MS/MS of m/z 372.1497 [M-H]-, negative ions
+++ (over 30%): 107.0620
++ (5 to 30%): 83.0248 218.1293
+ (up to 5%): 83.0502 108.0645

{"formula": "C18H23N5O2S", "smiles": "C(=O)(Nc1cccc(C)n1)C1CCCN(Cc2csc(NC(C)=O)n2)C1", "instrument": "Bruker timsTOF Pro 2", "collision_energy": "60 eV", "ccs": "194.5"}
